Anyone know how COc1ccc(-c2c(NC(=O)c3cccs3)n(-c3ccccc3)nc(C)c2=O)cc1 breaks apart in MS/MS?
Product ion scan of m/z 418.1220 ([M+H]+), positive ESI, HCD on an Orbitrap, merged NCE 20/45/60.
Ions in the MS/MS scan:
110.9894,100.0 (C5H3OS+);
308.1393,8.8 (C18H18N3O2+);
309.1233,25.2;
418.1214,71.0 (C23H20N3O3S+)
